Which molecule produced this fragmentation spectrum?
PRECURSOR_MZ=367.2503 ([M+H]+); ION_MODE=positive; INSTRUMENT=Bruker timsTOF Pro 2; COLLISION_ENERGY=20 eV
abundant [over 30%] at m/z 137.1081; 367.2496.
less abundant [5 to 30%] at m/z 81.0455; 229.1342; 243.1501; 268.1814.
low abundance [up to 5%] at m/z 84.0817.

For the [M+H]+ case the neutral comes to 367.2503 - 1.0073 = 366.2430 Da.
formula_candidates=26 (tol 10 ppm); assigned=C22H30N4O; error=+2.9 ppm; rdbe=10
How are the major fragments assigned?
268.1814 C17H22N3+, loss of C5H9NO
243.1501 C15H19N2O+, loss of C7H12N2
229.1342 C14H17N2O+, loss of C8H14N2
137.1081 C8H13N2+, loss of C14H18N2O
81.0455 C4H5N2+, loss of C18H26N2O
Best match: CC(C)(C)n1cc(CN2Cc3ccccc3CC2C(=O)N2CCCC2)cn1 [C22H30N4O]
